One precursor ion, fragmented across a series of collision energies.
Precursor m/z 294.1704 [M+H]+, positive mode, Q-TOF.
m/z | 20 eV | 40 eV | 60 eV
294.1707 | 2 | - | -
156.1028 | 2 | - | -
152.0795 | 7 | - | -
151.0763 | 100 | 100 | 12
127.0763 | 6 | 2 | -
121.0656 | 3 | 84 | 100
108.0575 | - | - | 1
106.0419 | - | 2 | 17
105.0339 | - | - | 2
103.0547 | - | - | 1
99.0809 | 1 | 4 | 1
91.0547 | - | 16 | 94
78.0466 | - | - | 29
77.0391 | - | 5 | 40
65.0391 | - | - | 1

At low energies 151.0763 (C9H11O2+) dominates the spectrum; 121.0656 (C8H9O+) does so at high energies.
Can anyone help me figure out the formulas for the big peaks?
151.0763 C9H11O2+, 121.0656 C8H9O+, 106.0419 C7H6O+, 91.0547 C7H7+, 78.0466 C6H6+, 77.0391 C6H5+
Predicted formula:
C16H23NO4
Proposed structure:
COc1ccc(CNC(=O)C2CCCOC2C)c(OC)c1
